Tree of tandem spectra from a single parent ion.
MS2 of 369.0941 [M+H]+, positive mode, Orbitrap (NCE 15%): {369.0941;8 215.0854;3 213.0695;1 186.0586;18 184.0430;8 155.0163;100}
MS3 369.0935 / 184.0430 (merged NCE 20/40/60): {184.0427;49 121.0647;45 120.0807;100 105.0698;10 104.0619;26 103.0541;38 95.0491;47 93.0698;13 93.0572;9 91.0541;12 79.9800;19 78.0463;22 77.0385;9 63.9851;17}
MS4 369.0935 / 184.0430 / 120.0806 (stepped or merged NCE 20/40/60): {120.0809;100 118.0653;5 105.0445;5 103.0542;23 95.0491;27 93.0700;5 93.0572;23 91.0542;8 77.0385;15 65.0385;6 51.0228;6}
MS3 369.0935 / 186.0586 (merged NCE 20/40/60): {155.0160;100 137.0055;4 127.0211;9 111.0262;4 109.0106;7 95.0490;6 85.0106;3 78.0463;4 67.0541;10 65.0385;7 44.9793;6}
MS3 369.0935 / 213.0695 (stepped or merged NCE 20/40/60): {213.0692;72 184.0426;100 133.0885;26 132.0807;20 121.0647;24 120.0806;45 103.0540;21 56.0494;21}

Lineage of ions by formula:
C16H21N2O4S2+, minus C8H11NO2S gives C8H10NO2S+
C16H21N2O4S2+, minus C8H9NO2S gives C8H12NO2S+
C16H21N2O4S2+, minus C7H8O2S gives C9H13N2O2S+
1. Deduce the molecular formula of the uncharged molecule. C16H20N2O4S2
2. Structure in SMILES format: Cc1sc(C(=O)O)cc1CN(C)C(C)c1ccc(S(N)(=O)=O)cc1
